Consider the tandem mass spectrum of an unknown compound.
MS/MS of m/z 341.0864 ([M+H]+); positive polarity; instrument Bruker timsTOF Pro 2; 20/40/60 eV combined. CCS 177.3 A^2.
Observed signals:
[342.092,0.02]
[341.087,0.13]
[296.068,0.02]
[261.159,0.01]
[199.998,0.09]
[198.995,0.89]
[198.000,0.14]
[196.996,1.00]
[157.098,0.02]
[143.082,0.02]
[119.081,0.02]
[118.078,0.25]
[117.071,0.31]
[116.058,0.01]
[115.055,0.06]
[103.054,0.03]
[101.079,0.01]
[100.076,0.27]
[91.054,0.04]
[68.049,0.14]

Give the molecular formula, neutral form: C15H21BrN2O2. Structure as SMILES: COC1CNC(C(=O)NCc2c(C)cc(Br)cc2C)C1. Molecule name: (2S,4S)-N-[(4-bromo-2,6-dimethylphenyl)methyl]-4-methoxypyrrolidine-2-carboxamide.
